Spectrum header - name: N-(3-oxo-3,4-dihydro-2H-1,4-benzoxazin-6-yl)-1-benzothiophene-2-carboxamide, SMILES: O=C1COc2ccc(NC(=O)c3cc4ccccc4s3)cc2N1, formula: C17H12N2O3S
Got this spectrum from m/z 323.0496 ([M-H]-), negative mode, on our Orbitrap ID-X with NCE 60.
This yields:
(41.998 26)(CNO-) (133.011 999)(C8H5S-) (159.019 43)(C8H3N2O2-) (161.035 450)(C8H5N2O2-) (189.030 200)(C9H5N2O3-)
